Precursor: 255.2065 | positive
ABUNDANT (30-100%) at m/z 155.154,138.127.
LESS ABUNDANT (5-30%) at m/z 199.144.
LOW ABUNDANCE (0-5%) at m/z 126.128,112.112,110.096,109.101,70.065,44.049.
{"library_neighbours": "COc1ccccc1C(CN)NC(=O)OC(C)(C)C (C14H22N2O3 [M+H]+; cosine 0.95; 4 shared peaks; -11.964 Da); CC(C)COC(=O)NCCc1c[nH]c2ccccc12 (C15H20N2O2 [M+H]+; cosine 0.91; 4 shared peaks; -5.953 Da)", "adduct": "[M+H]+", "formula": "C14H26N2O2", "smiles": "C1CN(C(=O)OC(C)(C)C)CCC12CCNCC2", "instrument": "Orbitrap ID-X", "collision_energy": "60% (normalized)"}
